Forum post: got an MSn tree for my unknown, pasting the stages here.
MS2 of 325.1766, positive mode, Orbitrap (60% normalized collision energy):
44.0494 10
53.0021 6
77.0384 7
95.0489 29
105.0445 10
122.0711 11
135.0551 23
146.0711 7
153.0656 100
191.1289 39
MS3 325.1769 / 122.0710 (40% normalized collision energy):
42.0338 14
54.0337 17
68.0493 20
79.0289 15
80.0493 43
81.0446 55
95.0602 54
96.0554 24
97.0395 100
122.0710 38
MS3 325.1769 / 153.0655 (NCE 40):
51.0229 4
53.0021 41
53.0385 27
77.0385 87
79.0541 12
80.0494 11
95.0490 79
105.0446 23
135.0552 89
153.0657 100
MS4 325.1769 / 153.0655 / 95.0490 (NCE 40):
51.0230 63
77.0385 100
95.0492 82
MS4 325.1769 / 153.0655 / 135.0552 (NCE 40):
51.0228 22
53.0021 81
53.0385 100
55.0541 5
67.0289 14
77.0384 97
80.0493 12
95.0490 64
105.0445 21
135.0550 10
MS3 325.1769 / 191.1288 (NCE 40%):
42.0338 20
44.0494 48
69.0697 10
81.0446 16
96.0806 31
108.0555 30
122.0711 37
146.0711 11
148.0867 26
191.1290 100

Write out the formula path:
C17H21N6O+, minus C11H13N3O gives C6H8N3+
C17H21N6O+, minus C7H6N2O gives C10H15N4+
1. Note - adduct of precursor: [M+H]+
2. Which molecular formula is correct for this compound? C17H20N6O
3. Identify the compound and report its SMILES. O=C(c1cc(C2CC2)[nH]n1)N1CC2CN(c3ncccn3)CC2C1
